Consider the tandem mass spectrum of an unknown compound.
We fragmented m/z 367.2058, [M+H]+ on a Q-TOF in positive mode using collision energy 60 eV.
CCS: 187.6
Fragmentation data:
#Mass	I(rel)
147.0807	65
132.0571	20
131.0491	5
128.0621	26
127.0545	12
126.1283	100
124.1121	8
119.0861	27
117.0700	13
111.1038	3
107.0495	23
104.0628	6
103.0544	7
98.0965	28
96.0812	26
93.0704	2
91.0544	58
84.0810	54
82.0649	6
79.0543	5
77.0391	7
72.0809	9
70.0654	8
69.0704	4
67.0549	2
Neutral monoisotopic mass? 366.1977
Composition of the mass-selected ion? C19H31N2O3S+
Annotate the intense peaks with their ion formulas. 147.0807 C10H11O+, 126.1283 C8H16N+, 91.0544 C7H7+
Fragment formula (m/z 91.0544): C7H7+
Proposed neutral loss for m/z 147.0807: C9H20N2O2S
Diagnostic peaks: 107.0495 = hydroxybenzyl; 91.0544 = benzyl/tropylium; 84.0810 = tetrahydropyridinium (piperidine type)
Formula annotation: C19H30N2O3S
Hydrogen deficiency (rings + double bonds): 6
Which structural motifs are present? tertiary amine, sulfonamide, benzene ring, piperidine
Translate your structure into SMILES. CCCN1CCC(N(C)S(=O)(=O)CCc2ccc3c(c2)CCO3)CC1
Name: 2-(2,3-dihydro-1-benzofuran-5-yl)-N-methyl-N-(1-propylpiperidin-4-yl)ethane-1-sulfonamide
